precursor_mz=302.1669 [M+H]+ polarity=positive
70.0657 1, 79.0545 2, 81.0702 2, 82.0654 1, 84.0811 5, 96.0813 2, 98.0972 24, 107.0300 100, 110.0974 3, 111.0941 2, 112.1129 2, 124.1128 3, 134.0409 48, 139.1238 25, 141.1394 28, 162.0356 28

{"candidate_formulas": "C9H22ClF2N7 (+1.0 ppm), C17H20FN3O (+1.9 ppm), C7H18F3N9O (+3.3 ppm), C12H23N5O2S (+7.9 ppm); 21 CHNOPSFCl formulas within 10 ppm", "formula": "C17H20FN3O", "precursor_ion": "C17H21FN3O+", "smiles": "O=C(c1cc2c(F)cccc2[nH]1)N1CCN2CCCCC2C1", "instrument": "Bruker timsTOF Pro 2", "collision_energy": "60 eV", "ccs": "176.6"}
